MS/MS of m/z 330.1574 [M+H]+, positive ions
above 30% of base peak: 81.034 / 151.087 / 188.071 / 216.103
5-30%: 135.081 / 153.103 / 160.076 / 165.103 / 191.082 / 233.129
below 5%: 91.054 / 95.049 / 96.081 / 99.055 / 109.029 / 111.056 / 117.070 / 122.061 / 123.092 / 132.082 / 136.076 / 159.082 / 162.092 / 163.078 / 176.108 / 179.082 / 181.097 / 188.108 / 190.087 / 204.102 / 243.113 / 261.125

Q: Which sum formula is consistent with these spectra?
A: C16H19N5O3
Q: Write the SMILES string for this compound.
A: C1CC2C(=O)N(C)CC2N(C(=O)c2ccc(Cn3ccnn3)o2)C1
Q: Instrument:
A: Bruker timsTOF Pro 2
Q: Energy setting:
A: 40 eV
Q: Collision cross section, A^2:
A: 170.4
